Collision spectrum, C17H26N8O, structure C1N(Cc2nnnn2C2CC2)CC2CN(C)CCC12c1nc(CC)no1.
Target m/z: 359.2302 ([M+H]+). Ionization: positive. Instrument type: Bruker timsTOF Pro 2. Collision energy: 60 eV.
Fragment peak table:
<peak_list>
<Peak mz="206.129" rel_int="14"/>
<Peak mz="192.114" rel_int="14"/>
<Peak mz="151.124" rel_int="12"/>
<Peak mz="151.088" rel_int="10"/>
<Peak mz="137.073" rel_int="13"/>
<Peak mz="136.077" rel_int="14"/>
<Peak mz="123.094" rel_int="18"/>
<Peak mz="122.097" rel_int="22"/>
<Peak mz="122.061" rel_int="84"/>
<Peak mz="108.081" rel_int="100"/>
<Peak mz="108.045" rel_int="12"/>
<Peak mz="107.073" rel_int="14"/>
<Peak mz="94.066" rel_int="35"/>
<Peak mz="93.058" rel_int="18"/>
<Peak mz="69.009" rel_int="10"/>
</peak_list>
CCS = 187.9
